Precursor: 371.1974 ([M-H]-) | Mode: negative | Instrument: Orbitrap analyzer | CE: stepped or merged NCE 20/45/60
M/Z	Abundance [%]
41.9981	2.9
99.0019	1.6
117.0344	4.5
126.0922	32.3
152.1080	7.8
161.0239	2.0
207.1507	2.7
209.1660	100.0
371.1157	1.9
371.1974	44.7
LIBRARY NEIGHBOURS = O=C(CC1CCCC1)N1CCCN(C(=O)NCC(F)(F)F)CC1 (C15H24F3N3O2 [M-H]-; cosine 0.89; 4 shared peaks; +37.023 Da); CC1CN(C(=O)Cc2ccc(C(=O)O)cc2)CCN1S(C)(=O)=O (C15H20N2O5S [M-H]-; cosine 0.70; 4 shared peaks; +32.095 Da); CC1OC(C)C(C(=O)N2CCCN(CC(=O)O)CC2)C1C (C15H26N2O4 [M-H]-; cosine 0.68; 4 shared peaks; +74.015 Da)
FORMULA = C21H28N2O4
GROUPS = carboxylic acid, amide, benzene ring, piperidine
SMILES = O=C(O)c1ccc(CC(=O)N2CCC(NC(=O)C3CCCCC3)CC2)cc1
